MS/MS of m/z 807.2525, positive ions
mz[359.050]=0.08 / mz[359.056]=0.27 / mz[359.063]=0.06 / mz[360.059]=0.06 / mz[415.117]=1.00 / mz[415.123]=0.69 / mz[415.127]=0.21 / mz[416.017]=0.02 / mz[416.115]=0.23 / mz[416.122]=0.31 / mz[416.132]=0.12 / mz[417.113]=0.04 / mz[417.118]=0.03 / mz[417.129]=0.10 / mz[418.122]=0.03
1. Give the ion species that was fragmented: [2M+Na]+
2. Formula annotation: C21H20N4O2S
3. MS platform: Bruker timsTOF Pro 2
4. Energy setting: 60 eV
5. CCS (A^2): 269.5
